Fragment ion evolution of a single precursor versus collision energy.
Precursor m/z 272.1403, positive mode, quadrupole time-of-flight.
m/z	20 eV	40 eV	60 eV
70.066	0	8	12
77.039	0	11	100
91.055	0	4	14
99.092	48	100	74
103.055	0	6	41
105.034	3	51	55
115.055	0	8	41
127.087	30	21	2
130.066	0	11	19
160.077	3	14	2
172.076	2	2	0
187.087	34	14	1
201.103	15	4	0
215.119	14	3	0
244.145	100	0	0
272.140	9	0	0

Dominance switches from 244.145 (C14H18N3O+) to 77.039 (C6H5+) across the collision energy range.
{"adduct": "[M+H]+", "formula": "C15H17N3O2", "smiles": "CC1CN(Cc2cc(-c3ccccc3)on2)CC(=O)N1"}
